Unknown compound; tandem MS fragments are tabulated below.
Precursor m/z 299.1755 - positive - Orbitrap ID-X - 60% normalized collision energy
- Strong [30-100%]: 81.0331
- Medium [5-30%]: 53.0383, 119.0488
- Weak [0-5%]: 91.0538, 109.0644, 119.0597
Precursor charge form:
[M+H]+
Molecular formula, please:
C18H22N2O2
Output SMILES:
c1coc(CNC2CCN(C(=O)c3ccc(C)cc3)CC2)c1
